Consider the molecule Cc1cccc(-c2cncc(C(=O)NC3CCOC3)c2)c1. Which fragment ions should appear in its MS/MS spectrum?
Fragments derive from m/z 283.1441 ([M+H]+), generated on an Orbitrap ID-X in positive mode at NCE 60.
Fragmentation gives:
s >30%	167.0732 168.0811 169.0890 170.0967 186.0917 213.1027
m 5-30%	141.0700 201.0789
